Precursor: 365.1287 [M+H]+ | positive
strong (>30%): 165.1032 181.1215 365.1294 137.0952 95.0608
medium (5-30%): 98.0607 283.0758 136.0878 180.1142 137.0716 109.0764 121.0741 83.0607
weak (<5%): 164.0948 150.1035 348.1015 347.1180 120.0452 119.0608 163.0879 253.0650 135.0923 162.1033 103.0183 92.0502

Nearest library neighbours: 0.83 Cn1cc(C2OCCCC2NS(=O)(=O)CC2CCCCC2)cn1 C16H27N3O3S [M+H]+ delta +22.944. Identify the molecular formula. C16H20N4O4S. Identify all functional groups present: amide, sulfonamide, benzene ring, pyrazole. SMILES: Cn1cc(C2OCCCC2NS(=O)(=O)c2cccc(C(N)=O)c2)cn1. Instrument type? Bruker timsTOF Pro 2. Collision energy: 20/40/60 eV combined. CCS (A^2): 175.8.
